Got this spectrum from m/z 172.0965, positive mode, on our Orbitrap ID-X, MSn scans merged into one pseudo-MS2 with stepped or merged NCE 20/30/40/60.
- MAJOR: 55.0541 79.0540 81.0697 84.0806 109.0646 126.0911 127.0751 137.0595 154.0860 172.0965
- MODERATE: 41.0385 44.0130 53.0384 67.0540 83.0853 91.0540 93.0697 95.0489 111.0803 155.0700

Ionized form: [M+H]+. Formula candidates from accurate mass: C8H13NO3 (-1.9 ppm). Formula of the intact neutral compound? C8H13NO3. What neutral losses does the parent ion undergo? H2O (water) to 154.0860; CH2O2 (formic acid (or H2O + CO)) to 126.0911. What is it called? 3-(2-methyl-5-oxopyrrolidin-2-yl)propanoic acid. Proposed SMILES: CC1(CCC(=O)O)CCC(=O)N1.
